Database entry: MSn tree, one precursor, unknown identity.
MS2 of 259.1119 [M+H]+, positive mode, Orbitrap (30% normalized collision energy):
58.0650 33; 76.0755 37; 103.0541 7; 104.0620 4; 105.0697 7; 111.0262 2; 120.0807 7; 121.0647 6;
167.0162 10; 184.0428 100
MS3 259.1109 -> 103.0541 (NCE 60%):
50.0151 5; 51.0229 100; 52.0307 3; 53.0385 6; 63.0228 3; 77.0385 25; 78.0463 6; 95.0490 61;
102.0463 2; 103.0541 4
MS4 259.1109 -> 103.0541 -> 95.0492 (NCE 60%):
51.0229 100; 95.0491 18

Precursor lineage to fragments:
C11H19N2O3S+ -(C3H12N2O3S)-> C8H7+
Suggest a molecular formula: C11H18N2O3S. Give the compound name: 3-[1-(2-hydroxypropylamino)ethyl]benzenesulfonamide. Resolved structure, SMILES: CC(O)CNC(C)c1cccc(S(N)(=O)=O)c1.
